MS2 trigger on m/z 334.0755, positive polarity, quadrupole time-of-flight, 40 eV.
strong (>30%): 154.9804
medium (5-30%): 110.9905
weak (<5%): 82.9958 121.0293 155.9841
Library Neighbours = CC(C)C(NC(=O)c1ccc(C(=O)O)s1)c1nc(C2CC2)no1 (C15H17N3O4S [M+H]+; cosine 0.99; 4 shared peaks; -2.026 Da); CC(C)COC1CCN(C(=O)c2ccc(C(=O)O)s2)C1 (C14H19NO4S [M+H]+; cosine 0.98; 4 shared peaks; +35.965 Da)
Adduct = [M+H]+
Neutral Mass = 333.0671
Formula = C16H15NO5S
Smiles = OC(=O)c1ccc(C(=O)N(C)CC2COc3ccccc3O2)s1
